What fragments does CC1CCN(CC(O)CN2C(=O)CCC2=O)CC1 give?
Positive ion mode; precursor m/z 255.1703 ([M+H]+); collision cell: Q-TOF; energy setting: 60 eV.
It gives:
intense (> 30 %): 94.0658 [C6H8N+], 96.0813 [C6H10N+], 138.1282 [C9H16N+]
moderate (5–30 %): 100.0400 [C4H6NO2+], 72.0451 [C3H6NO+], 84.0451 [C4H6NO+], 96.0453 [C5H6NO+], 80.0503 [C5H6N+], 74.0606 [C3H8NO+], 98.0970 [C6H12N+], 81.0581 [C5H7N+], 82.0293 [C4H4NO+]
